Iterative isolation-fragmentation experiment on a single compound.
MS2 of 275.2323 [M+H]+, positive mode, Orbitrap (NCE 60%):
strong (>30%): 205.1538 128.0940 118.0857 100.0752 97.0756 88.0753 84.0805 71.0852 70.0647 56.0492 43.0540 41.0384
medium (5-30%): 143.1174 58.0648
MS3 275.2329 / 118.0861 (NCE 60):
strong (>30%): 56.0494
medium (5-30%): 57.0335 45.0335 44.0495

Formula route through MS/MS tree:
C14H31N2O3+, minus C9H19NO gives C5H12NO2+
Q: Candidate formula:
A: C14H30N2O3
Q: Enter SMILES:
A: CCC(C)(C)OCC(O)CN1CCN(CCO)CC1
